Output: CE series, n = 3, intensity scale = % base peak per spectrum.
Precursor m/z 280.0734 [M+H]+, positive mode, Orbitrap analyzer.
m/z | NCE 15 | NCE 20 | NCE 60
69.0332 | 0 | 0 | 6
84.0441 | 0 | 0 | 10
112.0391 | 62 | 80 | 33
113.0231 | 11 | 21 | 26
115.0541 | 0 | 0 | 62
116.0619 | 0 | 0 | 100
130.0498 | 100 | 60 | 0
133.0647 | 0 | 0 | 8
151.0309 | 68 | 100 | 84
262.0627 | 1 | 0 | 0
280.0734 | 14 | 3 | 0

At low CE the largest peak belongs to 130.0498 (C5H8NO3+); by high CE, 116.0619 (C9H8+) is largest.
Label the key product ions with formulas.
151.0309 C9H8Cl+, 130.0498 C5H8NO3+, 116.0619 C9H8+, 115.0541 C9H7+, 113.0231 C5H5O3+, 112.0391 C5H6NO2+, 84.0441 C4H6NO+
Molecular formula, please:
C14H14ClNO3
Structural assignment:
C1Cc2c(Cl)cccc2C1NC(=O)C1CC1C(=O)O
